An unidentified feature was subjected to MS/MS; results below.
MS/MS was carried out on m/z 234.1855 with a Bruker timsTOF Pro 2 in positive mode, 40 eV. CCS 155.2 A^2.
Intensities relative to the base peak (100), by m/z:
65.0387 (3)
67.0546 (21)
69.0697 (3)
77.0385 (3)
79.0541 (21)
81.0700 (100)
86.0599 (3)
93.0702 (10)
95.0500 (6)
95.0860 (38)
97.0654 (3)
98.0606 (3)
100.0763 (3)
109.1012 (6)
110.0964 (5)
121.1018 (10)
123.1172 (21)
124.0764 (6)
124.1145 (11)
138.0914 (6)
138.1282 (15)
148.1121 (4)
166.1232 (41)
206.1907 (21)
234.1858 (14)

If [M+H-H2O]+ is correct, the neutral compound is 234.1855 + 17.0033 = 251.1888 Da.
Q: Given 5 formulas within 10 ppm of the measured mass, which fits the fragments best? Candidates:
C15H25NO2 +1.0 ppm, 97%
C12H26FNO3 -3.5 ppm, 10%
C8H22FN7O +7.2 ppm, 65%
C8H22FN7O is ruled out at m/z 123.1172, a fragment that C15H25NO2 explains as C9H15+.
The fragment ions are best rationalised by C15H25NO2 (delta +1.0 ppm, RDBE 4).
My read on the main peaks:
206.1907 C14H24N+, loss of carbon monoxide (CO)
166.1232 C10H16NO+, loss of C5H8
123.1172 C9H15+, loss of C6H9NO
95.0860 C7H11+, loss of C8H13NO
81.0700 C6H9+, loss of C9H15NO
79.0541 C6H7+, loss of C9H17NO
67.0546 C5H7+, loss of C10H17NO
Record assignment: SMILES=C1CC1C(C)(O)C(=O)N1CCC2(CCCC2)CC1; formula=C15H25NO2
